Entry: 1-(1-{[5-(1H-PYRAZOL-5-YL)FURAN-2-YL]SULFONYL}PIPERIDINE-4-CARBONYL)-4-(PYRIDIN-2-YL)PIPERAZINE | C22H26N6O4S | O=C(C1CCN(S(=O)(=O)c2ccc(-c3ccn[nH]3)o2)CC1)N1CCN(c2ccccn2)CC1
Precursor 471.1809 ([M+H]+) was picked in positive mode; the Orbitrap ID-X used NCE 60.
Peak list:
mz,intensity
149.035,999
82.065,802
121.076,770
197.002,602
147.092,485
164.118,379
105.045,295
226.029,102
162.103,95
84.081,90
147.055,86
110.060,67
